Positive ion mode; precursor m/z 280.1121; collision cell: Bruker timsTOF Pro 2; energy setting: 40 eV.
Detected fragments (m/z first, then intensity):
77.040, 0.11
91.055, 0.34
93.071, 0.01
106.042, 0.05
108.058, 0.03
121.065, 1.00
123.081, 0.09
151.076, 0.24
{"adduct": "[M+H]+", "formula": "C13H17N3O2S", "smiles": "CCc1nnc(NCc2cc(OC)ccc2OC)s1"}
